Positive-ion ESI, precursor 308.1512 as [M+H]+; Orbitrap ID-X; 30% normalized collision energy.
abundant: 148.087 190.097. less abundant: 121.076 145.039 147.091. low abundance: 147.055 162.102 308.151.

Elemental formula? C17H17N5O
Deduced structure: N1(c2ccccn2)CCN(c2nc(-c3ccccc3)no2)CC1
Compound: 1-(3-PHENYL-1,2,4-OXADIAZOL-5-YL)-4-(PYRIDIN-2-YL)PIPERAZINE
